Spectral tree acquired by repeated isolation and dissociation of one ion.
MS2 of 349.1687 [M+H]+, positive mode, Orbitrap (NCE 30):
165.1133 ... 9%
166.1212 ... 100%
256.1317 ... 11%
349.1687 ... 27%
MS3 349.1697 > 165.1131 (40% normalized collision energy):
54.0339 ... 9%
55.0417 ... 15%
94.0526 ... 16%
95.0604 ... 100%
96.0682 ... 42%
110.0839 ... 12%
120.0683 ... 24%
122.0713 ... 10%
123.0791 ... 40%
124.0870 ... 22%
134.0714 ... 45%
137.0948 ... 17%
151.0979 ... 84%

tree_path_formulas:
C17H25N4O2S+ -(C9H12O2S)-> C8H13N4+
{"formula": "C17H24N4O2S", "smiles": "Cc1cc(C)c(S(=O)(=O)Nc2c(C)nc(N(C)C)nc2C)cc1C"}
